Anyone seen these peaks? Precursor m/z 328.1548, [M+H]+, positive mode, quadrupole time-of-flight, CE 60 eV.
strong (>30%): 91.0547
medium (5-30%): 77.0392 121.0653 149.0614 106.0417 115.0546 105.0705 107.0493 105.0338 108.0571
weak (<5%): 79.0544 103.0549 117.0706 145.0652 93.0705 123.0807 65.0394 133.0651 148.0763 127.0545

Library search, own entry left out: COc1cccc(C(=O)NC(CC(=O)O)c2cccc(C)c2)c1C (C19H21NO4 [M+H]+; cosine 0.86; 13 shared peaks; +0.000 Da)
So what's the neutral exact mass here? 327.1471
Formulas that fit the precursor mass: C19H21NO4 (+1.4 ppm), C13H27Cl2N3O2 (-1.6 ppm), C14H30ClNOS2 (+5.5 ppm), C17H18FN5O (-6.2 ppm); 39 CHNOPSFCl formulas within 10 ppm
Chemical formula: C19H21NO4
Assign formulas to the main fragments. 121.0653 C8H9O+, 91.0547 C7H7+, 77.0392 C6H5+
Key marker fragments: 105.0338 = benzoyl; 91.0547 = benzyl/tropylium; 77.0392 = phenyl
Which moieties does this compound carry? amide, alcohol, methoxy, benzene ring
Annotation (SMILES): COc1cc(C(=O)NC2(CO)COc3ccccc3C2)ccc1C
